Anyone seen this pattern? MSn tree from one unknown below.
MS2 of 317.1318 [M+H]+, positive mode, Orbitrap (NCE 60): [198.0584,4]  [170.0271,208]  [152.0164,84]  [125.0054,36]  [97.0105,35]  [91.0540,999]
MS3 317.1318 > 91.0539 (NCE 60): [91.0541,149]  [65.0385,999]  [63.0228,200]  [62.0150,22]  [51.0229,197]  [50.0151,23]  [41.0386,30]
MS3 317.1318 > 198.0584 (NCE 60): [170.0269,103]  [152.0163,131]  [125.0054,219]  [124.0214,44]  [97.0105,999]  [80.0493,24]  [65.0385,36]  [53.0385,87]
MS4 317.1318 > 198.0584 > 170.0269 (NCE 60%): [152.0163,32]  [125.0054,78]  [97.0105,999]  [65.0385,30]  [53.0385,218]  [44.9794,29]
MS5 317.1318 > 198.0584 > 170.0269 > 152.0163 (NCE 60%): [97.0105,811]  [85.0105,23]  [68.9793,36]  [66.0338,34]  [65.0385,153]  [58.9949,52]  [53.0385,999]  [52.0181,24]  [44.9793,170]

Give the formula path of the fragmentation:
C17H21N2O2S+ -(C10H14N2O2S)-> C7H7+
C17H21N2O2S+ -(C8H9N)-> C9H12NO2S+ -(C2H4)-> C7H8NO2S+ -(H2O)-> C7H6NOS+
formula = C17H20N2O2S
smiles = c1(CN2CCc3c(sc(N)c3C(=O)OCC)C2)ccccc1
name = Tinoridine
